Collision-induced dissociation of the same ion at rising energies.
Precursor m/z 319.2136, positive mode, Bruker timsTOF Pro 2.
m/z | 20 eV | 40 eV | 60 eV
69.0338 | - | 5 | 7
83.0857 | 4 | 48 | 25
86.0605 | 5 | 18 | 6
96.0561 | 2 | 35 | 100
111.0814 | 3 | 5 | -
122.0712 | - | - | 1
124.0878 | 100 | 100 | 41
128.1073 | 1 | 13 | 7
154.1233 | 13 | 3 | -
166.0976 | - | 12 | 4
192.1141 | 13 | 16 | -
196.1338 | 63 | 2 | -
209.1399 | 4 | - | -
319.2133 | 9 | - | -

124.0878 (C6H10N3+) is most intense at low collision energy but is overtaken by 96.0561 (C4H6N3+) at high collision energy.
- Note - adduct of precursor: [M+H]+
- Neutral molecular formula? C17H26N4O2
- Structure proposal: CC(CC(=O)N1CCCn2nccc21)NC(=O)C1CCCCC1
